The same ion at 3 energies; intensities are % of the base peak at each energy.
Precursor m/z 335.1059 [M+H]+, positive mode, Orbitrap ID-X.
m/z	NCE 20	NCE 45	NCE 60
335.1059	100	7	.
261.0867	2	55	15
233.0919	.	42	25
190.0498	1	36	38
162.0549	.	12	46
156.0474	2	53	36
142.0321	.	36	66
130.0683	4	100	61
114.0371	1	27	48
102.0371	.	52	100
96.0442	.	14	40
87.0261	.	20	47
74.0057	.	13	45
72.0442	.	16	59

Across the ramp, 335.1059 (C16H19N2O4S+) is the base peak at the low end and 102.0371 (C4H8NS+) at the high end.
Q: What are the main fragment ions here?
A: 261.0867 C13H13N2O4+, 233.0919 C12H13N2O3+, 190.0498 C10H8NO3+, 162.0549 C9H8NO2+, 156.0474 C7H10NOS+, 142.0321 C6H8NOS+, 130.0683 C6H12NS+, 114.0371 C5H8NS+
Q: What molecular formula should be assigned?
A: C16H18N2O4S
Q: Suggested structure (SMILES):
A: COC(=O)c1ccc(N2C(=O)CC(N3CCSCC3)C2=O)cc1
Q: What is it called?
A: methyl 4-(2,5-dioxo-3-thiomorpholin-4-ylpyrrolidin-1-yl)benzoate
